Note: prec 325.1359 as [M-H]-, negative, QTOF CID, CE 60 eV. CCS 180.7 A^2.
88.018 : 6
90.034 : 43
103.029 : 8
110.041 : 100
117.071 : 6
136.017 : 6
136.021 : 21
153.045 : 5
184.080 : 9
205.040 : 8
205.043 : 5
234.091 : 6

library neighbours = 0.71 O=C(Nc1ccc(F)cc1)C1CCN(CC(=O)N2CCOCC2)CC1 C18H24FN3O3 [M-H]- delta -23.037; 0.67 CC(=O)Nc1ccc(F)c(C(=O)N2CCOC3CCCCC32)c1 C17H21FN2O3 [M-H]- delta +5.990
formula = C19H19FN2O2
fragments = 136.021 C7H3FNO-, 110.041 C6H5FN-, 90.034 C6H4N-
rdbe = 11
smiles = NC(=O)c1cc(NC(=O)C2(Cc3ccccc3)CCC2)ccc1F
